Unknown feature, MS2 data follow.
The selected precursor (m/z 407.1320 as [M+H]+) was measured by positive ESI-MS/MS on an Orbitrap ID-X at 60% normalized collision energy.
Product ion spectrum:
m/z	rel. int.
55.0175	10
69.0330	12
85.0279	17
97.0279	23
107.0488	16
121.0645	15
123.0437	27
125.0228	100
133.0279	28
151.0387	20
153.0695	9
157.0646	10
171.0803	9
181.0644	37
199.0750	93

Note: [M+H]+ assumed; M = 407.1320 - 1.0073 = 406.1247 Da.
Neutral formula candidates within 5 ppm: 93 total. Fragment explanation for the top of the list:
C21H23FO5S -0.7 ppm, 100%
C17H14N10O3 -0.8 ppm, 100%
C20H22O9 -4.1 ppm, 100%
Equal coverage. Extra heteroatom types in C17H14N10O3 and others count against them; C20H22O9 stands (-4.1 ppm, RDBE 10).
Explaining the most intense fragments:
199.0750 C13H11O2+, loss of C7H12O7
181.0644 C13H9O+, loss of C7H14O8
151.0387 C8H7O3+, loss of C12H16O6
133.0279 C8H5O2+, loss of C12H18O7
125.0228 C6H5O3+, loss of C14H18O6
123.0437 C7H7O2+, loss of C13H16O7
107.0488 C7H7O+, loss of C13H16O8
97.0279 C5H5O2+, loss of C15H18O7
85.0279 C4H5O2+, loss of C16H18O7
Fragment-to-structure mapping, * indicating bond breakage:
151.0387 *C=Cc1cc(O)cc(O)c1O*
133.0279 *C=Cc1cc(O)cc(O)c1*
125.0228 *Oc1c(*)cc(O)cc1O
Which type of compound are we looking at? Stilbene glycosides
The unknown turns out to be tetrahydroxyl diphenylethylene-2-o-glucoside; its formula is C20H22O9 and its SMILES is OCC1OC(Oc2c(O)cc(O)cc2C=Cc2ccc(O)cc2)C(O)C(O)C1O.
